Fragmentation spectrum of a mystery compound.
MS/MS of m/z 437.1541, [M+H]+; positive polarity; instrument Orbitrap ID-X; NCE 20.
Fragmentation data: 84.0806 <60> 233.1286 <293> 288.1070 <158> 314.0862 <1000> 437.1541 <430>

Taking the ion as [M+H]+, the neutral mass is 437.1541 - 1.0073 = 436.1468 Da.
Got 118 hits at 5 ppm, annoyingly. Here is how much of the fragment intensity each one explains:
C16H24Cl2F2N8 -0.2 ppm, 100%
C13H21FN8O8 +0.4 ppm, 100%
C19H19F3N6O3 -0.6 ppm, 100%
C14H25N6O8P -0.7 ppm, 100%
C17H24N8O2S2 +1.1 ppm, 100%
C19H19F3N6O3 and C16H24Cl2F2N8 tie on the fragments. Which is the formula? C19H19F3N6O3 (-0.6 ppm, RDBE 12).
Fragment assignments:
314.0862 C12H11F3N5O2+, loss of C7H9NO
288.1070 C11H13F3N5O+, loss of C8H7NO2
233.1286 C13H17N2O2+, loss of C6H3F3N4O
84.0806 C5H10N+, loss of C14H10F3N5O3
Product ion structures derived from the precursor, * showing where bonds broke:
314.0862 *C(=O)N1CCC(COc2ccc3nnc(C(F)(F)F)n3n2)C1
288.1070 *N1CCC(COc2ccc3nnc(C(F)(F)F)n3n2)C1
233.1286 *CC1CCN(C(=O)Nc2ccccc2OC)C1
84.0806 *CC1CCN(*)C1
Result: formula C19H19F3N6O3, SMILES COc1ccccc1NC(=O)N1CCC(COc2ccc3nnc(C(F)(F)F)n3n2)C1
